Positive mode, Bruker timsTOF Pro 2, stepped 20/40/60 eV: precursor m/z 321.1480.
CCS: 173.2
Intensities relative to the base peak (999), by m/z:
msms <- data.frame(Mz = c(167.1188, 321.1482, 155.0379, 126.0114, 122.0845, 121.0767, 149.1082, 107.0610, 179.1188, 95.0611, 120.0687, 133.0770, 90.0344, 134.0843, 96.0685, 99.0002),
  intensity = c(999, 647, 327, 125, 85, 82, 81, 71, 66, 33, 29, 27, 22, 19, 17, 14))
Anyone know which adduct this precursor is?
[M+H]+
Empirical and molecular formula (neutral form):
C16H21ClN4O
Give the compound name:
5-chloro-3-methyl-N-{[(2R,3S)-2-(1-methyl-1H-imidazol-2-yl)oxan-3-yl]methyl}pyridin-2-amine
Canonical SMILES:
Cc1cc(Cl)cnc1NCC1CCCOC1c1nccn1C
